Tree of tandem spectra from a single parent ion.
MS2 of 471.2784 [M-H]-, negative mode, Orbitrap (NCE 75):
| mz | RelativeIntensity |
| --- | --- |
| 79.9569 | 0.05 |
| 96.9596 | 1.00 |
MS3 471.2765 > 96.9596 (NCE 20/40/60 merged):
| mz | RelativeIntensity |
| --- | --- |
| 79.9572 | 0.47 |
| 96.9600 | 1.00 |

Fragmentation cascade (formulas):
C25H43O6S- -(C25H42O2)-> HO4S-
Give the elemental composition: C25H44O6S
Q: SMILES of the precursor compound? CCC1C(O)C2C3CCC(C(C)CCOS(=O)(=O)O)C3(C)CCC2C2(C)CCC(O)CC12
